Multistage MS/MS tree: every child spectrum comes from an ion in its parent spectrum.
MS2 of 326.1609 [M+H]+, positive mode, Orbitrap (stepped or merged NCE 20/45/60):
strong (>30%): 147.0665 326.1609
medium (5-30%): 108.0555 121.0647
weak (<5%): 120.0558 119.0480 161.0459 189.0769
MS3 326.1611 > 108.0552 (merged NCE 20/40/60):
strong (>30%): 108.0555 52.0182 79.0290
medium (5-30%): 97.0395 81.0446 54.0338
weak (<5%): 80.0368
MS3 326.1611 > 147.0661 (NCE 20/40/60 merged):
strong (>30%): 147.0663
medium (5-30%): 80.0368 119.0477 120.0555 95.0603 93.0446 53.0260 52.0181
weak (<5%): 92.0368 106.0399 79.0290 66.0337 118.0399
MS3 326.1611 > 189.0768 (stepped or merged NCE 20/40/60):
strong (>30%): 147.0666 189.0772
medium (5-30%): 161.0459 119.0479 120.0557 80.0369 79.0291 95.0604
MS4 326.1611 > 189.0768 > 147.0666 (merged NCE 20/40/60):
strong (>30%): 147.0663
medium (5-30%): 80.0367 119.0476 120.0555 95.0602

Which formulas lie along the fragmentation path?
C17H20N5O2+ -(C10H13NO2)-> C7H7N4+
C17H20N5O2+ -(C8H11NO)-> C9H9N4O+ -(C2H2O)-> C7H7N4+
Assigned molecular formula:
C17H19N5O2
What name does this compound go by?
3-({IMIDAZO[1,2-A]PYRAZIN-3-YL}AMINO)-N-[(3-METHOXYPHENYL)METHYL]PROPANAMIDE
Output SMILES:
COc1cccc(CNC(=O)CCNc2cnc3cnccn23)c1
